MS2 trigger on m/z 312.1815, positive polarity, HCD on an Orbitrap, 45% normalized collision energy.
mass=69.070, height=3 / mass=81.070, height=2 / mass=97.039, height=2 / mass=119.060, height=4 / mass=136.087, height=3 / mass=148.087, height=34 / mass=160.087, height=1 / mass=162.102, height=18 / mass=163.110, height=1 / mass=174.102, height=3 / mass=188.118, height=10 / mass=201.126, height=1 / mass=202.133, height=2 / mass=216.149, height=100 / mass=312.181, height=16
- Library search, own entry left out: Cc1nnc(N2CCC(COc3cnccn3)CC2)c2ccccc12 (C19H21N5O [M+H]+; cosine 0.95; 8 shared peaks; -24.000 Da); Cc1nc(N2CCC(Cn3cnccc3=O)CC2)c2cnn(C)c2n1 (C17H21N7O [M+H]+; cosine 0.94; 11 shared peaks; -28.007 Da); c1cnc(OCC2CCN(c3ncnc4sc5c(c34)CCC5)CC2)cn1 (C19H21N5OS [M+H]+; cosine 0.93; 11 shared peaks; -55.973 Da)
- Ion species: [M+H]+
- If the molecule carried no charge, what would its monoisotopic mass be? 311.1746
- So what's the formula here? C17H21N5O
- 2D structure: c1cnc(OCC2CCN(c3ccnc(C4CC4)n3)CC2)cn1
